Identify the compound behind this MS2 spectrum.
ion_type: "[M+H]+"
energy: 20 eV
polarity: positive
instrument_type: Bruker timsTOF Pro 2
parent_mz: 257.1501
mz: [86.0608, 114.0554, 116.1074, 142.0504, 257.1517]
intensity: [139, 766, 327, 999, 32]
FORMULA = C12H20N2O4
NAME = 4-[2-(2-methyl-1,4-oxazepan-4-yl)-2-oxoethyl]morpholin-3-one
SMILES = CC1CN(C(=O)CN2CCOCC2=O)CCCO1
